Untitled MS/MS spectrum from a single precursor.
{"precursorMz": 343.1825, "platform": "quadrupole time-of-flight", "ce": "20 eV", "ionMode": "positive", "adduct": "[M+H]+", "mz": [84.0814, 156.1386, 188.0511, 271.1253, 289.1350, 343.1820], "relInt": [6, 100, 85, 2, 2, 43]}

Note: [M+H]+ assumed; M = 343.1825 - 1.0073 = 342.1752 Da.
Formula: C20H23FN2O2, +2.5 ppm, RDBE 10 (one of 45 candidates at 10 ppm).
Explaining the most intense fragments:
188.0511 C11H7FNO+, loss of C9H17NO
156.1386 C9H18NO+, loss of C11H6FNO
84.0814 C5H10N+, loss of C15H14FNO2; tetrahydropyridinium (piperidine type)
Conclusion: 4-cyclobutoxy-1-[4-(4-fluorophenyl)-1H-pyrrole-3-carbonyl]piperidine, C20H23FN2O2, O=C(c1c[nH]cc1-c1ccc(F)cc1)N1CCC(OC2CCC2)CC1.
